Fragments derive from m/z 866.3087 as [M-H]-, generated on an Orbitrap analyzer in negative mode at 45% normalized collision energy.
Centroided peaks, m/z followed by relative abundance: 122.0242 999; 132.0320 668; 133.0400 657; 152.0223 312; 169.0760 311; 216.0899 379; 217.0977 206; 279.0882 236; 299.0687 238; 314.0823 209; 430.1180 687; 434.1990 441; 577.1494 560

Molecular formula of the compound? C45H50ClN7O7S. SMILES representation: CC1(C)CCC(CN2CCN(c3ccc(C(=O)NS(=O)(=O)c4ccc(NCC5CCOCC5)c([N+](=O)[O-])c4)c(Oc4cnc5[nH]ccc5c4)c3)CC2)=C(c2ccc(Cl)cc2)C1. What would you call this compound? Venetoclax.
